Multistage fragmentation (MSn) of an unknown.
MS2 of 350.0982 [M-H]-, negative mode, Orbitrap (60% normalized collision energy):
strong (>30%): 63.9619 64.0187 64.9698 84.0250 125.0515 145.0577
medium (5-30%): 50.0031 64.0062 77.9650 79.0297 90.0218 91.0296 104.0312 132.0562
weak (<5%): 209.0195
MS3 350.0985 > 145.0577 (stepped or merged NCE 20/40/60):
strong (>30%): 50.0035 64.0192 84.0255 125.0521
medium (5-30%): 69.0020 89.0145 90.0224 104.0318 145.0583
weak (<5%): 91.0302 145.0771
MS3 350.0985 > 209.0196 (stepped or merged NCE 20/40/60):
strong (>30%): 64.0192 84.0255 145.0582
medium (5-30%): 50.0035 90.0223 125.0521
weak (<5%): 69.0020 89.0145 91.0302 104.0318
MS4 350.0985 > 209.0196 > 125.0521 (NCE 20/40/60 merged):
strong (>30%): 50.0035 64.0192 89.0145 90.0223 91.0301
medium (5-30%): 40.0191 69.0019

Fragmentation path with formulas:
C13H18F2N3O4S- -(C7H11NO4S)-> C6H7F2N2-
What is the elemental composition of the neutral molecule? C13H19F2N3O4S. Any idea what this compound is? 2-(1-{[4-(difluoromethyl)-1,3-dimethyl-1H-pyrazol-5-yl]sulfonyl}piperidin-3-yl)acetic acid. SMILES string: Cc1nn(C)c(S(=O)(=O)N2CCCC(CC(=O)O)C2)c1C(F)F.
